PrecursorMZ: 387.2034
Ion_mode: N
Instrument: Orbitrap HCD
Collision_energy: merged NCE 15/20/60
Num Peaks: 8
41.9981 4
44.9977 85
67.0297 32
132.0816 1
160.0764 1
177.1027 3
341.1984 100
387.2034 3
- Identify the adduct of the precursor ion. [M+HCOO]-
- Monoisotopic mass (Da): 342.2056
- Proposed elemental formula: C19H26N4O2
- Which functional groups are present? amide; alcohol; pyridine; pyrazole
- Which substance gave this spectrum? rac-3-(2,6-dimethylpyridin-4-yl)-N-[(1R,2R)-2-hydroxy-4-[(1H-pyrazol-1-yl)methyl]cyclopentyl]propanamide
- Output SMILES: Cc1cc(CCC(=O)NC2CC(Cn3cccn3)CC2O)cc(C)n1
